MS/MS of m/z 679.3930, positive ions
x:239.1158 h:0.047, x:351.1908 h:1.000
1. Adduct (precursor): [2M+Na]+
2. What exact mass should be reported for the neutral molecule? 328.2012
3. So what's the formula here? C17H24N6O
4. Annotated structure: CCCn1nnnc1CN(CC)C1CCN(c2ccccc2)C1=O
5. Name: 3-{ethyl[(1-propyl-1H-1,2,3,4-tetrazol-5-yl)methyl]amino}-1-phenylpyrrolidin-2-one
6. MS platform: Bruker timsTOF Pro 2
7. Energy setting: 40 eV
8. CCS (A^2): 258.2
